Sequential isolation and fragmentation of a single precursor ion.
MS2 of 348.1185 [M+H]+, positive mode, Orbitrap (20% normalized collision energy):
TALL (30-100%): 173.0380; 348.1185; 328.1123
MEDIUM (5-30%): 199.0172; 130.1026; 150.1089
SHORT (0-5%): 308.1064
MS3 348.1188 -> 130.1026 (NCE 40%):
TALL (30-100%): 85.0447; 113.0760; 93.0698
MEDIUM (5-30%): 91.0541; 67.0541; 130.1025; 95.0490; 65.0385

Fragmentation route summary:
C14H20F2N3O3S+ -(C7H7FN2O3S)-> C7H13FN+
formula	C14H19F2N3O3S
smiles	CS(=O)(=O)c1ccnc(NC(=O)NCCC2CCC(F)(F)C2)c1
